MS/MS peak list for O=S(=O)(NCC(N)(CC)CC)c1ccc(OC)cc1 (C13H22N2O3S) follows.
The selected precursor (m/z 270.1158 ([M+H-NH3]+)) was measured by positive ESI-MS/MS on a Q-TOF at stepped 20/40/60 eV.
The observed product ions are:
strong (>30%): 92.026 171.011
medium (5-30%): 146.996 124.040
